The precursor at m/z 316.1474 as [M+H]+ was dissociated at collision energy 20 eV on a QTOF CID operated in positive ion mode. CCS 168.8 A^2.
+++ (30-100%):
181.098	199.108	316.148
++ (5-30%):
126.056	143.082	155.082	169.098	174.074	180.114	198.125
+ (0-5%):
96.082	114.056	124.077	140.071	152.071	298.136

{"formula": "C14H19F2N3O3", "groups": "amide; lactam", "smiles": "CNC(=O)C1CC(=O)N(C2CN(C(=O)C3CC(F)(F)C3)C2)C1", "name": "1-[1-(3,3-difluorocyclobutanecarbonyl)azetidin-3-yl]-N-methyl-5-oxopyrrolidine-3-carboxamide"}
